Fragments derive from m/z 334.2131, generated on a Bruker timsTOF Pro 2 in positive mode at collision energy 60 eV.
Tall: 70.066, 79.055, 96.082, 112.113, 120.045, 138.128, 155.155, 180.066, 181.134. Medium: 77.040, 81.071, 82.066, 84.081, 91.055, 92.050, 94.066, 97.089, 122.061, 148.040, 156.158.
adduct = [M+H]+
neutral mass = 333.2052
fragments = 180.066 C9H10NO3+, 155.155 C9H19N2+, 112.113 C7H14N+, 96.082 C6H10N+, 79.055 C6H7+
formula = C18H27N3O3
rdbe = 7
groups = ester; amide; methoxy; tertiary amine; piperidine
smiles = C1C(NC(=O)c2[nH]c(C)c(C(=O)OC)c2C)CC2CCCC1N2C
name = methyl 2,4-dimethyl-5-({9-methyl-9-azabicyclo[3.3.1]nonan-3-yl}carbamoyl)-1H-pyrrole-3-carboxylate
